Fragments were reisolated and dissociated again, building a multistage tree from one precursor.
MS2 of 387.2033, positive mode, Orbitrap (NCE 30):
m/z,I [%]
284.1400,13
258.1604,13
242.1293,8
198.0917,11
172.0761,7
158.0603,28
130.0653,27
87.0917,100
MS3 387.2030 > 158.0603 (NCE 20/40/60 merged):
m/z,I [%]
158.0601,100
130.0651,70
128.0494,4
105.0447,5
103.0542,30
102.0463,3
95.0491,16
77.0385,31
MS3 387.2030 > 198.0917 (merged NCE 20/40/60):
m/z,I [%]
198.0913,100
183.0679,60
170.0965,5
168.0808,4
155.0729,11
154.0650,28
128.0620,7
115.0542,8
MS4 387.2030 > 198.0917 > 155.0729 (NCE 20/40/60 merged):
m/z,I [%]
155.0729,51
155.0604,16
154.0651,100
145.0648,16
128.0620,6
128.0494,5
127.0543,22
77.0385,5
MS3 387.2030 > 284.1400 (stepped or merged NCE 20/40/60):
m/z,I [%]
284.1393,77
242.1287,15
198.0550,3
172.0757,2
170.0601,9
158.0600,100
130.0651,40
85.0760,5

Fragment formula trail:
C20H27N4O4+ -(C7H15N3O3)-> C13H12NO+ -(C2H3O)-> C11H9N+
C20H27N4O4+ -(C4H9NO2)-> C16H18N3O2+
{"adduct": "[M+H]+", "formula": "C20H26N4O4", "smiles": "COC(=O)C(C)NC(=O)N1CCN(C(=O)CCc2c[nH]c3ccccc23)CC1"}
